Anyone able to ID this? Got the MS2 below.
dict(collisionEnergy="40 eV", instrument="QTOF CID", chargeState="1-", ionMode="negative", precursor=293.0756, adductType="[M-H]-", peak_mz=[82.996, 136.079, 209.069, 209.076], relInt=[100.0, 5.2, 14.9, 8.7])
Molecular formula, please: C17H14N2OS. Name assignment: N-{4-[(pyridin-4-yl)methyl]phenyl}thiophene-2-carboxamide. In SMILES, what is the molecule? O=C(Nc1ccc(Cc2ccncc2)cc1)c1cccs1.
